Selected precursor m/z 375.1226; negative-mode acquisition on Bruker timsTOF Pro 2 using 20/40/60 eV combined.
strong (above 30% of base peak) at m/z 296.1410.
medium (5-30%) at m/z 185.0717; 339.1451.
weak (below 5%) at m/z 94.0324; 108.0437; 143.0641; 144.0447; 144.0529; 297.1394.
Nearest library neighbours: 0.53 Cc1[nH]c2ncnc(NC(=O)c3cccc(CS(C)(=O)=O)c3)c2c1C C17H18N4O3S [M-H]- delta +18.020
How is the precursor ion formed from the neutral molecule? [M+Cl]-
Provide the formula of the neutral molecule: C18H20N4O3
Exercise: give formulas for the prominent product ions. 339.1451 C18H19N4O3-; 296.1410 C17H18N3O2-; 185.0717 C11H9N2O-
Losses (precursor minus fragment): ClH (hydrogen chloride) to 339.1451
What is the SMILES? NC(=O)N1CCCC(C(=O)Nc2cccc(Oc3ccncc3)c2)C1
